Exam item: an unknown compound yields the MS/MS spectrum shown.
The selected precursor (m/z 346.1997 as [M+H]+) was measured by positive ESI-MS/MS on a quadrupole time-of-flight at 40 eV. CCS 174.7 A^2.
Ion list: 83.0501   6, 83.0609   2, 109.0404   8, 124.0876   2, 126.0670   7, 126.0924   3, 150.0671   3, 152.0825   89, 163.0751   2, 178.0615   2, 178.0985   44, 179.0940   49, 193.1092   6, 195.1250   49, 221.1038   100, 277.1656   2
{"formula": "C16H23N7O2", "smiles": "COc1ccnc(N2CCN(C(=O)C(C(C)C)n3cncn3)CC2)n1"}
